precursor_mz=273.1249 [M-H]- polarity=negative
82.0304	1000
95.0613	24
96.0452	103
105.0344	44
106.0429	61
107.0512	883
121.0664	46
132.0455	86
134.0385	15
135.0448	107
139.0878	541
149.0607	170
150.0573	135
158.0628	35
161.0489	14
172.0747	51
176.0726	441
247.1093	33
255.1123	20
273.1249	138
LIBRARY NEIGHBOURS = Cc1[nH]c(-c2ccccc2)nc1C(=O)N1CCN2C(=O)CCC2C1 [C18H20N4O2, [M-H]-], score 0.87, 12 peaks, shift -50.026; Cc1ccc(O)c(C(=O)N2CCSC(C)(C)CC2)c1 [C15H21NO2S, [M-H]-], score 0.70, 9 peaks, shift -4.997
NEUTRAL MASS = 274.1317
CANDIDATE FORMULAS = C15H18N2O3 (+1.6 ppm), C13H20F2N2S (+2.4 ppm), C12H22ClF3O (+3.8 ppm), C9H19N6O2P (+5.3 ppm); 18 CHNOPSFCl formulas within 10 ppm
FORMULA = C15H18N2O3
FRAGMENTS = 139.0878 C7H11N2O-; 107.0512 C7H7O-; 82.0304 C4H4NO-
SMILES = Cc1ccc(O)c(C(=O)N2CCN3C(=O)CCC3C2)c1
INSTRUMENT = Bruker timsTOF Pro 2
COLLISION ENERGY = 40 eV
CCS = 167.0
